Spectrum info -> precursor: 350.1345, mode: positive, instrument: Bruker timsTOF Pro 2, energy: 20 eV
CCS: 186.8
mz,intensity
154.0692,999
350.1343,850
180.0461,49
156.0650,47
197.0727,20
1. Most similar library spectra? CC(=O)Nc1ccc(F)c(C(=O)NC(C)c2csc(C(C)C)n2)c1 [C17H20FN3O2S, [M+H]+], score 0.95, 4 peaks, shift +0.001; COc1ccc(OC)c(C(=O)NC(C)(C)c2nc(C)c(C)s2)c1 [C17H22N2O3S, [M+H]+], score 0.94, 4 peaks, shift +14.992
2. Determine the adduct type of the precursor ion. [M+H]+
3. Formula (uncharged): C17H20FN3O2S
4. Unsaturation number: 9
5. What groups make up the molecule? amide, benzene ring, thiazole, aryl fluoride
6. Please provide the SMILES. CCc1nc(CCNC(=O)c2ccc(F)c(NC(C)=O)c2)sc1C
